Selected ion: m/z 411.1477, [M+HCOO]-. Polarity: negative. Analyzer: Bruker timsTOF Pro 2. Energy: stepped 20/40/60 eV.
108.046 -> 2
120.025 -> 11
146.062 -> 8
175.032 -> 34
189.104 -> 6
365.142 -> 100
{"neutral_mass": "366.1492", "candidate_formulas": "C13H24F5N2O2P (-0.2 ppm), C20H19FN4O2 (+0.8 ppm), C10H25F2N4O6P (+4.2 ppm); 87 CHNOPSFCl formulas within 10 ppm", "formula": "C20H19FN4O2", "groups": "nitrile; urea; benzene ring; pyridine; piperidine; aryl fluoride", "smiles": "C1C2CN(C(=O)NCc3ccc(C#N)c(F)c3)CC1c1cccc(=O)n1C2"}
